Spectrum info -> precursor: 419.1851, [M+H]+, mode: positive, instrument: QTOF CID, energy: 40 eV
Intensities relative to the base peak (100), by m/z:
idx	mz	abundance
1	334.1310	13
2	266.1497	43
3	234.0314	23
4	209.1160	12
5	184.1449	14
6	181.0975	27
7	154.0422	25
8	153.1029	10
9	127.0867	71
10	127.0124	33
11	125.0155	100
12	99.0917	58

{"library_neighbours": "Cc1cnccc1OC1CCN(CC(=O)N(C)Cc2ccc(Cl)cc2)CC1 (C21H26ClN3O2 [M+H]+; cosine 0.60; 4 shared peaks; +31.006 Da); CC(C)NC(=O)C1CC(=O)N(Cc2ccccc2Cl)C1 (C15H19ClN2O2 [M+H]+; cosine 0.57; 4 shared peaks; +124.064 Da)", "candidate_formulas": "C21H27ClN4O3 (+1.6 ppm), C19H23FN6O4 (+3.2 ppm), C20H31ClO7 (+4.8 ppm), C13H28F2N6O5S (-7.6 ppm); 148 CHNOPSFCl formulas within 10 ppm", "formula": "C21H27ClN4O3", "smiles": "c1cccc(CN2CC(C(=O)N3CCN(CC(=O)NC4CC4)CC3)CC2=O)c1Cl"}
